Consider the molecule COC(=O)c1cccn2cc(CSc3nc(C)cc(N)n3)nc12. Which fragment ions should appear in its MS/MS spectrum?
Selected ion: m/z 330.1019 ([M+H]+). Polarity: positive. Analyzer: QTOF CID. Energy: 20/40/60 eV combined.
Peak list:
strong (>30%): 189.0665 [C10H9N2O2+] 330.1027 [C15H16N5O2S+]
medium (5-30%): 92.0497 104.0499 130.0527 [C8H6N2+] 131.0246 [C7H3N2O+] 131.0611 [C8H7N2+] 163.0505 [C8H7N2O2+] 237.1013 297.1224 298.0756 [C14H12N5OS+]
CCS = 172.1
